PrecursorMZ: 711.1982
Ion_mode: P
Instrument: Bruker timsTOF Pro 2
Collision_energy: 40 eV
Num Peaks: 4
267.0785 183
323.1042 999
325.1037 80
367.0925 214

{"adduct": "[2M+Na]+", "formula": "C14H20N2O6S"}
